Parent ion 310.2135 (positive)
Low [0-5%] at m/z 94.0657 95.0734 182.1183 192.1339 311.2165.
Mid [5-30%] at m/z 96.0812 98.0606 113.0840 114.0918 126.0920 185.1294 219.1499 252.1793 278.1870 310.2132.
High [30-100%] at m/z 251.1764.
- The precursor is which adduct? [M+H]+
- Formula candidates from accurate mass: C16H27N3O3 (+3.2 ppm), C9H24FN9O2 (+8.2 ppm), C11H25F2N7O (-8.5 ppm); 15 CHNOPSFCl formulas within 10 ppm
- Proposed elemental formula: C16H27N3O3
- Can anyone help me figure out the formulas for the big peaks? 251.1764 C14H23N2O2+, 113.0840 C6H11NO+, 98.0606 C5H8NO+
- Structure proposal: CNC(=O)C1(COC)CCCN1Cc1cc(C(C)(C)C)on1
- Any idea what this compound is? 1-[(5-tert-butyl-1,2-oxazol-3-yl)methyl]-2-(methoxymethyl)-N-methylpyrrolidine-2-carboxamide
- Which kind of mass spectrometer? Bruker timsTOF Pro 2
- Which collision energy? 20/40/60 eV combined
- Collision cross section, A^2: 179.3
